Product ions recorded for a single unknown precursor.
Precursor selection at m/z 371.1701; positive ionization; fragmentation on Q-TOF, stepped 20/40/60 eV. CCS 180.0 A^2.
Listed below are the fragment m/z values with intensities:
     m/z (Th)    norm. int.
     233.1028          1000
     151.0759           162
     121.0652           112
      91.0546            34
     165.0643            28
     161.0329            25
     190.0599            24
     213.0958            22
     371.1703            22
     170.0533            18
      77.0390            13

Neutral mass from [M+H]+: 371.1701 - 1.0073 = 370.1628 Da.
formula_candidates=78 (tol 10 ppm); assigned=C17H21F3N4O2; error=+3.1 ppm; rdbe=8
Reading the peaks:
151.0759 C9H11O2+, loss of C8H11F3N4
121.0652 C8H9O+, loss of C9H13F3N4O; methoxybenzyl
91.0546 C7H7+, loss of C10H15F3N4O2; benzyl/tropylium
Best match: c1(OC)ccc(CN(C)c2nc(N(C)C)cc(C(F)(F)F)n2)c(OC)c1 [C17H21F3N4O2]
